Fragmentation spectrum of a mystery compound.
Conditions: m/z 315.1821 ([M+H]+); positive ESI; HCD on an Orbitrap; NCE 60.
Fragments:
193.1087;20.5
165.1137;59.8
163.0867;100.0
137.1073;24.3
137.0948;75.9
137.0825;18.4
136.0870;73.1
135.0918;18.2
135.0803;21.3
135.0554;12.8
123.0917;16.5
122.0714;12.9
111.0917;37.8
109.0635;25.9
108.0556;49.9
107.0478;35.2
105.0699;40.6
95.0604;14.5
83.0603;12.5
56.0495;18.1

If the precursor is [M+H]+, then M = 315.1821 - 1.0073 = 314.1748 Da.
Candidates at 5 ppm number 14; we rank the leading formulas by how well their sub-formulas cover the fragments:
C17H22N4O2 +1.7 ppm, 100%
C14H23FN4O3 -1.9 ppm, 100%
C12H23ClN8 +4.5 ppm, 81%
Tie-break: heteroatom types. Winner C17H22N4O2 (+1.7 ppm, RDBE 9); runner-up C14H23FN4O3 needs more element kinds.
Fragment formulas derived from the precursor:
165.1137 C8H13N4+, loss of C9H10O2
163.0867 C9H11N2O+, loss of C8H12N2O
137.0948 C7H11N3+, loss of C10H12NO2
136.0870 C7H10N3+, loss of C10H13NO2
111.0917 C6H11N2+, loss of C11H12N2O2
109.0635 C5H7N3+, loss of C12H16NO2
108.0556 C5H6N3+, loss of C12H17NO2
107.0478 C5H5N3+, loss of C12H18NO2
105.0699 C8H9+, loss of C9H14N4O2
This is 2-(2,3-dimethylphenoxy)-N'-[(E)-(1-ethyl-3-methyl-1H-pyrazol-4-yl)methylidene]acetohydrazide (C17H22N4O2): CCn1cc(C=NNC(=O)COc2cccc(C)c2C)c(C)n1
